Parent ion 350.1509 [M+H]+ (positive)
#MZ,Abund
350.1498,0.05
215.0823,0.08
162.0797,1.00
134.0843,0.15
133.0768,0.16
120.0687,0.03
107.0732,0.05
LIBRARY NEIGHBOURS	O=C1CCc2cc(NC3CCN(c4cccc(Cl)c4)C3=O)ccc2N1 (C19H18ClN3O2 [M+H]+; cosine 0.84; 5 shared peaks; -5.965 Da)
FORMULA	C20H19N3O3
PRECURSOR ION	C20H20N3O3+
FRAGMENTS	215.0823 C12H11N2O2+; 162.0797 C9H10N2O+; 134.0843 C8H10N2+; 133.0768 C8H9N2+; 107.0732 C7H9N+
SMILES	Cc1ccc(N2C(=O)CC(Nc3ccc4c(c3)CCC(=O)N4)C2=O)cc1
INSTRUMENT	Bruker timsTOF Pro 2
COLLISION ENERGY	20/40/60 eV combined
CCS	194.1
